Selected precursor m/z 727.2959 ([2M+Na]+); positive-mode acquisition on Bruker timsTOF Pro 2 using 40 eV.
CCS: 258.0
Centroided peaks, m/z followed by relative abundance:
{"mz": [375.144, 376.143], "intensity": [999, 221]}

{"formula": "C19H20N4O3", "precursor_ion": "C38H40N8NaO6+"}
